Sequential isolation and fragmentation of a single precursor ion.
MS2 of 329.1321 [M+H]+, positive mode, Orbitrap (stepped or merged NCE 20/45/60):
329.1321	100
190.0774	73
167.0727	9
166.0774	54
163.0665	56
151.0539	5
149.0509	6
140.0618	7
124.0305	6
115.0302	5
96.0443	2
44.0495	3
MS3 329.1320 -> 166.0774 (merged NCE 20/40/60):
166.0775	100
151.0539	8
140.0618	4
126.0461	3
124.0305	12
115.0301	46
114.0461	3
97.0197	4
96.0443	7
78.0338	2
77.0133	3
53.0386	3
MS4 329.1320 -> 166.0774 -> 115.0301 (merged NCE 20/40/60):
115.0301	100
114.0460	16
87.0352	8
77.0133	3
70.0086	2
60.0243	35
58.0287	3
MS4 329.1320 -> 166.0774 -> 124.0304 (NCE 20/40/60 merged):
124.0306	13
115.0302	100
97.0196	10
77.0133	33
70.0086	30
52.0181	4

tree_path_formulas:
C16H15F2N6+ -(C8H6FN3)-> C8H9FN3+ -(C3H6)-> C5H3FN3+
Q: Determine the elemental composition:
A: C16H14F2N6
Q: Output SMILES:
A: c12cc(F)ccc1ncnc2N1CCN(c2ncc(F)cn2)CC1
